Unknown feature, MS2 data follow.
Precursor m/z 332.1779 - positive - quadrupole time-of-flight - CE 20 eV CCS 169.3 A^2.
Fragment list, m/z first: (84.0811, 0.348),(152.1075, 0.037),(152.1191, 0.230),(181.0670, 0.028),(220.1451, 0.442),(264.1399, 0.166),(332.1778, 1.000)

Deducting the [M+H]+ adduct from the precursor gives 332.1779 - 1.0073 = 331.1706 Da.
Of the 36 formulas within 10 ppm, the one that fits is C18H22FN3O2 (+3.1 ppm, RDBE 9).
Explaining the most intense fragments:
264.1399 C15H19FNO2+, loss of C3H4N2
152.1075 C9H14NO+, loss of C9H9FN2O
84.0811 C5H10N+, loss of C13H13FN2O2; tetrahydropyridinium (piperidine type)
Candidate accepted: O=C(CCCOc1cccc(F)c1)N1CCCC(n2cccn2)C1, C18H22FN3O2.
